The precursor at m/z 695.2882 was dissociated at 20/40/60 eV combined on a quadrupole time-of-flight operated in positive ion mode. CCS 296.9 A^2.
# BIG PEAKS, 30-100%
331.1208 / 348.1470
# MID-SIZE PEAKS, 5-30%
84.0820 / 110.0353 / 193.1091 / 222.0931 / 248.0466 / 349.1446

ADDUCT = [2M+H]+
NEUTRAL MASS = 347.1394
PRECURSOR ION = C32H37F2N10O6+
FRAGMENTS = 348.1470 C16H19FN5O3+; 110.0353 C4H4N3O+; 84.0820 C5H10N+
DIAGNOSTIC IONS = 84.0820 = tetrahydropyridinium (piperidine type)
FORMULA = C16H18FN5O3
RDBE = 10
GROUPS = amide, phenol, benzene ring, piperidine, imidazole, aryl fluoride
SMILES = NC(=O)c1ncn(C2CCN(C(=O)c3c(O)cccc3F)CC2)c1N
NAME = 5-amino-1-[1-(2-fluoro-6-hydroxybenzoyl)piperidin-4-yl]-1H-imidazole-4-carboxamide
